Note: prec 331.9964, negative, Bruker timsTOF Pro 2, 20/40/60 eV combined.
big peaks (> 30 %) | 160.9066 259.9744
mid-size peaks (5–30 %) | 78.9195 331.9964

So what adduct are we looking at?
[M-H]-
Neutral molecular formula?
C12H16BrNO3S
Report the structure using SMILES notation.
CC(C)CN(CCC(=O)O)C(=O)c1cc(Br)cs1
